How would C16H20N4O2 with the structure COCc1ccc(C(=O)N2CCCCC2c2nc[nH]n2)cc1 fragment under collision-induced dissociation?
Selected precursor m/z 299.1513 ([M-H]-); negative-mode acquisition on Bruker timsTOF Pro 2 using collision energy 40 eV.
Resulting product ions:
> 30 %: m/z 118.0410 [C6H4N3-]	134.0728 [C7H8N3-]
5–30 %: m/z 107.0489 [C7H7O-]	164.0730 [C9H10NO2-]
≤ 5 %: m/z 91.0291 [C5H3N2-]	132.0563 [C7H6N3-]
Collision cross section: 177.8
